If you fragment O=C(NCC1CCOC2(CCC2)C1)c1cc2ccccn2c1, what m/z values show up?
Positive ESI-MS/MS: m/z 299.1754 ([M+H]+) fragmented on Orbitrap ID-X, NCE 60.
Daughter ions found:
(144.044 100)
(116.049 54)
(134.060 29)
(89.038 5)
(118.065 4)
(67.054 2)
(92.049 2)
